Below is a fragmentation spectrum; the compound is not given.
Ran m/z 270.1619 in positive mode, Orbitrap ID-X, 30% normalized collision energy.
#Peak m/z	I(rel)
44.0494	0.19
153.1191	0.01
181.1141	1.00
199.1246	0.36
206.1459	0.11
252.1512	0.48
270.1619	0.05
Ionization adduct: [M+H-H2O]+
Give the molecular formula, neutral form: C11H22BN3O5
Compound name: Numidargistat
Q: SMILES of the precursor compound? CC(N)C(=O)N1CC(CCCB(O)O)C(N)(C(=O)O)C1
